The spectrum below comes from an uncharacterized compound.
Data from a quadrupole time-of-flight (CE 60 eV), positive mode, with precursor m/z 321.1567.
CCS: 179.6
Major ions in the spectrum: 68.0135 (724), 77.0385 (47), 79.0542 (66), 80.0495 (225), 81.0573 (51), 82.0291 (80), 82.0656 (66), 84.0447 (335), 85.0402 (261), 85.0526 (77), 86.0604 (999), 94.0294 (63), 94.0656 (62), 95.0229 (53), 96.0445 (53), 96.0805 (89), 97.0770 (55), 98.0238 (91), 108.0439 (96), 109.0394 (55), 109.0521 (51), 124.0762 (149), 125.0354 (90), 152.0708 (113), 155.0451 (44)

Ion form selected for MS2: [M+H]+. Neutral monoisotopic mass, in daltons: 320.1485. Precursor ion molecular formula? C15H21N4O4+. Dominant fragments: 86.0604 C4H8NO+; 85.0402 C3H5N2O+; 84.0447 C4H6NO+; 80.0495 C5H6N+; 68.0135 C3H2NO+. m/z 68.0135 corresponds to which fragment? C3H2NO+. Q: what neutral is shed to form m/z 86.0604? C11H13N3O3. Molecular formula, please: C15H20N4O4. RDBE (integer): 8. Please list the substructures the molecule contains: amide, morpholine. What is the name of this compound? 4-[3-(butan-2-yl)-1,2-oxazole-5-carbonyl]-3-(5-methyl-1,3,4-oxadiazol-2-yl)morpholine. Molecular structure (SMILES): CCC(C)c1cc(C(=O)N2CCOCC2c2nnc(C)o2)on1.
